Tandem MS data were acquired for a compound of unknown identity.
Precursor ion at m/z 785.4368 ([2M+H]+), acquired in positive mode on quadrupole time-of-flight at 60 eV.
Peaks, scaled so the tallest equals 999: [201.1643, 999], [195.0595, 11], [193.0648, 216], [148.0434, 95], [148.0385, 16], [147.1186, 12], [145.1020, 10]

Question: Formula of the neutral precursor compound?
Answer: C21H32N2O3S
Question: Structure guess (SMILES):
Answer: CC(C)(C)c1ccc(C2(NC(=O)CN3CCS(=O)(=O)CC3)CCCC2)cc1
